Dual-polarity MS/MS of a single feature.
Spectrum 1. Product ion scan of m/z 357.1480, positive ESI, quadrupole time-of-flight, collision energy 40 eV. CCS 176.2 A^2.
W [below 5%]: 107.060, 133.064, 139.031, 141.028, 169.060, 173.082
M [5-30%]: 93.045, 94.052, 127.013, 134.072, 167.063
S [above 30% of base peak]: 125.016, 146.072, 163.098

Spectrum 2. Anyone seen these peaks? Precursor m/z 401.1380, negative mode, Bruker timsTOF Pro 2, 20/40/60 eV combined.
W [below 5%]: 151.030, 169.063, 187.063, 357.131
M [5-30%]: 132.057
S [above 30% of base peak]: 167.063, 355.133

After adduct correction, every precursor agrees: 356.1407 from 357.1480 as [M+H]+; 356.1398 from 401.1380 as [M+HCOO]-.
Provide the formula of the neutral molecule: C19H21ClN4O. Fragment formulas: from the [M+HCOO]- precursor, 355.133 C19H20ClN4O-, 167.063 C10H12Cl-, 132.057 C7H6N3-. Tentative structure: CC(C)C(C(=O)NCCc1nnc2ccccn12)c1ccc(Cl)cc1.
